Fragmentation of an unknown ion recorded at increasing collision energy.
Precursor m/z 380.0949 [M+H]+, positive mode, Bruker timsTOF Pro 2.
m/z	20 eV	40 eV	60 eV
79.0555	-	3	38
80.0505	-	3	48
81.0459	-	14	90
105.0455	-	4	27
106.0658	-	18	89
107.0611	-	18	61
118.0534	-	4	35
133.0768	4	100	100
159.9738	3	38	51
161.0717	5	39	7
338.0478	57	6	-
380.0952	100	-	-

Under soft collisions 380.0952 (C16H19ClN5O2S+) leads; under hard collisions 133.0768 (C8H9N2+) leads.
Question: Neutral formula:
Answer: C16H18ClN5O2S
Question: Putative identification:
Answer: 3-(5-chloro-1,3-thiazol-4-yl)-5-[(2R,3R)-2-[1-(propan-2-yl)-1H-pyrazol-5-yl]oxan-3-yl]-1,2,4-oxadiazole
Question: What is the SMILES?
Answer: CC(C)n1nccc1C1OCCCC1c1nc(-c2ncsc2Cl)no1
